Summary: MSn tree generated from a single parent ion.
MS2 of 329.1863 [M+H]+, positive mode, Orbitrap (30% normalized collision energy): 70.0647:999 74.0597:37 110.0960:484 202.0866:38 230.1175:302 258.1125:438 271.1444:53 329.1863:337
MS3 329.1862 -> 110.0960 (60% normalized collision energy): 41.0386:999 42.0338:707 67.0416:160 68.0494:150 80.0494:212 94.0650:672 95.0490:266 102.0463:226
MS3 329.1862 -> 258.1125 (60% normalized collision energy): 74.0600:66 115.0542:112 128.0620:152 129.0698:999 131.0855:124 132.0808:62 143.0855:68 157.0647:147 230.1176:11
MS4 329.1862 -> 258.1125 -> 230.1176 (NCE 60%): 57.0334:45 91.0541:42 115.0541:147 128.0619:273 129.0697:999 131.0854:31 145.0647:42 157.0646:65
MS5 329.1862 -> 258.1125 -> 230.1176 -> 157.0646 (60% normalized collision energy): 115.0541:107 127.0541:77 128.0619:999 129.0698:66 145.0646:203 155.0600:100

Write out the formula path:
C19H25N2O3+ -(C12H13NO3)-> C7H12N+
C19H25N2O3+ -(C4H9N)-> C15H16NO3+ -(CO)-> C14H16NO2+ -(C3H7NO)-> C11H9O+
1. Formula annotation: C19H24N2O3
2. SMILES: CN(CC(O)CN1C(=O)CC2(CCc3ccccc32)C1=O)C1CC1
